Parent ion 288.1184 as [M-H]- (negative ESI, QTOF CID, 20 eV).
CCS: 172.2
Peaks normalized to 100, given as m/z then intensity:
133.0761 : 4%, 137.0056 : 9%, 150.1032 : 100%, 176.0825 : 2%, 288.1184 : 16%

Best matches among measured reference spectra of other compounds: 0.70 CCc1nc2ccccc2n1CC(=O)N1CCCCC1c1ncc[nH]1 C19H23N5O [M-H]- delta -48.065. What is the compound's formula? C15H19N3OS. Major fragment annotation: 150.1032 C8H12N3-, 137.0056 C7H5OS-, 133.0761 C8H9N2-. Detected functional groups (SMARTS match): amide; piperidine; thiophene; imidazole. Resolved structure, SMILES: c1c[nH]c(C2CCCCN2C(=O)Cc2ccc(C)s2)n1. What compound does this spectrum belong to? 1-[2-(1H-imidazol-2-yl)piperidin-1-yl]-2-(5-methylthiophen-2-yl)ethan-1-one.
